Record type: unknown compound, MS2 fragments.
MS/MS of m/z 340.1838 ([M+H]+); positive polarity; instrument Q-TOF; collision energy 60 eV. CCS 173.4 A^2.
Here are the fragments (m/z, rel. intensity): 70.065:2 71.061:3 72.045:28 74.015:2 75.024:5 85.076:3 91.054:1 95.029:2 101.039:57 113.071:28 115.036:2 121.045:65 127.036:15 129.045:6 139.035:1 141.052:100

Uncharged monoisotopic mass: 339.1758
Precursor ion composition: C17H24F2N3O2+
Neutral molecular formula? C17H23F2N3O2
Ring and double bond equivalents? 7
Structural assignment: CC(CC(=O)N1CCN(C(=O)N(C)C)CC1)c1ccc(F)cc1F
